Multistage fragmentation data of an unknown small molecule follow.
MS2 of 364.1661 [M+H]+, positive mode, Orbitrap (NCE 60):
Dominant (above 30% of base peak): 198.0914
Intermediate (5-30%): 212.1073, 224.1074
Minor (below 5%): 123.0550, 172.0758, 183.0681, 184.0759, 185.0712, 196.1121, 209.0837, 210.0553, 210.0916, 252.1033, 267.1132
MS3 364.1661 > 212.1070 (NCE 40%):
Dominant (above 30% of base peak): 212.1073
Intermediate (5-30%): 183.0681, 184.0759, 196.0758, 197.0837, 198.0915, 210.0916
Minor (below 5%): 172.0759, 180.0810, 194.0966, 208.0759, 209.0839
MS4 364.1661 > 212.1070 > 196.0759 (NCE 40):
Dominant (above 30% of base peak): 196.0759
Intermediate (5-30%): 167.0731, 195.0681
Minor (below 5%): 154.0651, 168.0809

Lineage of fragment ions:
C21H22N3O3+ -(C7H8N2O2)-> C14H14NO+ -(CH4)-> C13H10NO+
- Neutral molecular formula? C21H21N3O3
- Identify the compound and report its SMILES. C1CC=C2C(=O)N3C=CC(C)(C)C4(CC3C(=O)N12)Nc1ccccc1C4=O
- Proposed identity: Austamide
- What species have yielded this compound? Aspergillus ustus
